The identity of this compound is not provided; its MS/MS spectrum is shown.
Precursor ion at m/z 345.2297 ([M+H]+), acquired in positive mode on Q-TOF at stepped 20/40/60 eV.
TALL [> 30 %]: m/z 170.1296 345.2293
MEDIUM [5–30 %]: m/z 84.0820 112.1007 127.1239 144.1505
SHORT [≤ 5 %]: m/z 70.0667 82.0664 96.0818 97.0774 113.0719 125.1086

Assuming [M+H]+, subtracting the adduct gives 345.2297 - 1.0073 = 344.2224 Da for the neutral.
Within 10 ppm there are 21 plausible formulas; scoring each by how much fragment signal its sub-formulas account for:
C16H29FN4O3 +0.2 ppm, 99%
C19H28N4O2 +3.5 ppm, 99%
C16H32N4O2S -6.3 ppm, 99%
Same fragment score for C19H28N4O2 and C16H29FN4O3; reported formula C19H28N4O2 (error +3.5 ppm, RDBE 8).
Interpreting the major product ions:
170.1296 C8H16N3O+, loss of C11H13NO
144.1505 C7H18N3+, loss of C12H11NO2
127.1239 C7H15N2+, loss of C12H14N2O2
125.1086 C7H13N2+, loss of C12H16N2O2
112.1007 C6H12N2+, loss of C13H17N2O2
84.0820 C5H10N+, loss of C14H19N3O2
82.0664 C5H8N+, loss of C14H21N3O2
The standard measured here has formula C19H28N4O2 and structure C#CCOc1ccc(CCNC(=O)NCC2CN(C)CCN2C)cc1.
